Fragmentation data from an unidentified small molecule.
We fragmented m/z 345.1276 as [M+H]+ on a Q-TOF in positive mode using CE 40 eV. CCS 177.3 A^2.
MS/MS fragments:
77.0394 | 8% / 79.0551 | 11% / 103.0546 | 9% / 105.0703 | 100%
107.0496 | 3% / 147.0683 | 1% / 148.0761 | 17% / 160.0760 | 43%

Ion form [M+H]+; neutral M computed as 345.1276 - 1.0073 = 344.1203.
Mass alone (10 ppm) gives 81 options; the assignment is C18H20N2O3S, error +2.5 ppm, RDBE 10.
Fragment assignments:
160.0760 C10H10NO+, loss of C8H11NO2S
148.0761 C9H10NO+, loss of C9H11NO2S
105.0703 C8H9+, loss of C10H12N2O3S
103.0546 C8H7+, loss of C10H14N2O3S
79.0551 C6H7+, loss of C12H14N2O3S
Likely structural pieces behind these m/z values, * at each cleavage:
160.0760 *CCc1nc2c(C)cccc2o1
148.0761 *Cc1nc2c(C)cccc2o1
105.0703 *CCc1ccccc1
103.0546 *CCc1ccccc1
Pretty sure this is N-[2-(4-methyl-1,3-benzoxazol-2-yl)ethyl]-2-phenylethane-1-sulfonamide, C18H20N2O3S, SMILES Cc1cccc2oc(CCNS(=O)(=O)CCc3ccccc3)nc12.
